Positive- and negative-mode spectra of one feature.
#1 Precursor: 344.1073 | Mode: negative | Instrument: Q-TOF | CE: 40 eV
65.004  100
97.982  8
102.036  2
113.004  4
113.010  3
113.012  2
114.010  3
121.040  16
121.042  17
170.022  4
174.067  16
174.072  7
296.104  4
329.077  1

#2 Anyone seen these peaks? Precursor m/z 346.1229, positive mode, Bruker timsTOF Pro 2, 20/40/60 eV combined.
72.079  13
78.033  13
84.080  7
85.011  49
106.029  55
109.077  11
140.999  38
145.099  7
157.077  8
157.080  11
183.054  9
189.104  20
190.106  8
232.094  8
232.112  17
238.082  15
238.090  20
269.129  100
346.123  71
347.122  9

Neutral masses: 345.1146 from 344.1073 as [M-H]-, 345.1156 from 346.1229 as [M+H]+.
Q: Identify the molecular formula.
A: C17H19N3O3S
Q: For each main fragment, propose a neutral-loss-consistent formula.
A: from the [M+H]+ precursor, 140.999 C6H5O2S+, 106.029 C6H4NO+, 85.011 C4H5S+, 78.033 C5H4N+, 72.079 C4H10N+
Q: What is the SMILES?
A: CSc1ccc(C(=O)NC2CCN(C(=O)c3ccncc3)CC2)o1
